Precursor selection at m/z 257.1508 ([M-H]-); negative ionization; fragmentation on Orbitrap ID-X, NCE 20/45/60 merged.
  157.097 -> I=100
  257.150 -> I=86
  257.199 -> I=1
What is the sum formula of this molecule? C12H22N2O4
Which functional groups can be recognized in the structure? carboxylic acid; primary amine; carbamate; piperidine
Propose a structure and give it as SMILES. CC(C)(C)OC(=O)N1CCC(C(N)C(=O)O)CC1
